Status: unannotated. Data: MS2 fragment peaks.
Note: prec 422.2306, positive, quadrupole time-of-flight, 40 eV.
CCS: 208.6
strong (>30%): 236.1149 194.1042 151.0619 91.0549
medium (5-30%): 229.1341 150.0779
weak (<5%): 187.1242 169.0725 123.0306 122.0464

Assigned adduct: [M+H]+. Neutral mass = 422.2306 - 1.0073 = 421.2233 Da.
A 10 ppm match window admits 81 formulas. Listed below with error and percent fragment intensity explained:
C17H30F3N7S -0.5 ppm, 100%
C19H36NO7P +0.9 ppm, 100%
C19H28FN7O3 -1.1 ppm, 100%
C22H27N7O2 +1.7 ppm, 100%
Equal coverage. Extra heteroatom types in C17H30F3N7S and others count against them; C22H27N7O2 stands (+1.7 ppm, RDBE 13).
Fragment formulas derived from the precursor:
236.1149 C10H14N5O2+, loss of C12H14N2
229.1341 C14H17N2O+, loss of C8H11N5O
194.1042 C8H12N5O+, loss of C14H16N2O
169.0725 C6H9N4O2+, loss of C16H19N3
151.0619 C6H7N4O+, loss of C16H21N3O
150.0779 C6H8N5+, loss of C16H20N2O2
91.0549 C7H7+, loss of C15H21N7O2; benzyl/tropylium
Fragment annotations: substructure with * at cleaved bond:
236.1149 *C1COCCN1C(=O)c1nc2n(n1)CCCN2
229.1341 *OCC(*)c1c(C)nn(Cc2ccccc2)c1C
194.1042 *CCN(*)C(=O)c1nc2n(n1)CCCN2
151.0619 *C(=O)c1nc2n(n1)CCCN2
Taken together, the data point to Cc1nn(Cc2ccccc2)c(C)c1C1COCCN1C(=O)c1nc2n(n1)CCCN2 (C22H27N7O2).
